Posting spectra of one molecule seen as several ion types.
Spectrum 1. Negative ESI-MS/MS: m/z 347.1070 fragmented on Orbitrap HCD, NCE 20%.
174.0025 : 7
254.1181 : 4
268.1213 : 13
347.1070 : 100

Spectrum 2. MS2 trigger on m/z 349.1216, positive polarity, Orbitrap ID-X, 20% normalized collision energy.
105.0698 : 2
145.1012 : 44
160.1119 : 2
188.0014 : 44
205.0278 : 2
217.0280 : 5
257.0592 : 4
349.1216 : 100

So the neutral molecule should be 348.1143 from 347.1070 as [M-H]-; 348.1143 from 349.1216 as [M+H]+.
formula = C17H20N2O4S
fragments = from the [M+H]+ precursor, 257.0592 C10H13N2O4S+; 217.0280 C7H9N2O4S+; 188.0014 C6H6NO4S+; 145.1012 C11H13+
smiles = CNS(=O)(=O)c1cc(C(=O)N2CCC(c3ccccc3C)C2)co1
name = N-methyl-4-[3-(2-methylphenyl)pyrrolidine-1-carbonyl]furan-2-sulfonamide
